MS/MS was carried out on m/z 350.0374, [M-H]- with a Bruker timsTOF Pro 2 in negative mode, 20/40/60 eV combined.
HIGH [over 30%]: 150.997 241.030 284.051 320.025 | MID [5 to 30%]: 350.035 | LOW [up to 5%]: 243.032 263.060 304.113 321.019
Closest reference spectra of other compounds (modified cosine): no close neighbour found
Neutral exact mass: 351.0444
Top-ranked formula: C15H14ClN3O3S
Annotate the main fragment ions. 320.025 C14H11ClN3O2S-; 284.051 C14H10N3O2S-; 150.997 C6H3N2OS-
SMILES: CC(=O)Nc1ccc(Cl)c(C(=O)Nc2nc3c(s2)COCC3)c1
